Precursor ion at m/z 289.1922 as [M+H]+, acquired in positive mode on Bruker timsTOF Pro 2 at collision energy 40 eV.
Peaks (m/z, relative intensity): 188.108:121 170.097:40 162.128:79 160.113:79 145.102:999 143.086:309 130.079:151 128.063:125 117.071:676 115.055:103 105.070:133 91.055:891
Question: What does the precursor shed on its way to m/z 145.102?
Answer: C6H12N2O2
Question: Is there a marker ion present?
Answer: 91.055 = benzyl/tropylium
Question: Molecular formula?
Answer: C17H24N2O2
Question: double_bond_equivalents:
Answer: 7
Question: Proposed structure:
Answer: O=C(NCC1CCCO1)N1CCC(Cc2ccccc2)C1
